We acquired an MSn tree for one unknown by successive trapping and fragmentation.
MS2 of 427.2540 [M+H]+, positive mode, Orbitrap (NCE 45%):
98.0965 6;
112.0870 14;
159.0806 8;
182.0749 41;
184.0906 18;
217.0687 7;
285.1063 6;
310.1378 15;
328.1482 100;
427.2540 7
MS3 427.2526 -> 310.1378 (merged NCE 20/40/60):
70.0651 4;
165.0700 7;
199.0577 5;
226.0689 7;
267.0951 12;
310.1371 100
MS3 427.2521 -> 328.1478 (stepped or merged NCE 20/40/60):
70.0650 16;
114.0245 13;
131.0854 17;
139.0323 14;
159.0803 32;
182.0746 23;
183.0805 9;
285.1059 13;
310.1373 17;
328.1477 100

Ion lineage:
C24H35N4OS+ -(C6H15NO)-> C18H20N3S+
C24H35N4OS+ -(C6H13N)-> C18H22N3OS+
FORMULA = C24H34N4OS
NAME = 1-(4-{4-[(4-METHYLPIPERIDIN-1-YL)METHYL]-1,3-THIAZOL-2-YL}PIPERAZIN-1-YL)-4-PHENYLBUTAN-1-ONE
SMILES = CC1CCN(Cc2csc(N3CCN(C(=O)CCCc4ccccc4)CC3)n2)CC1
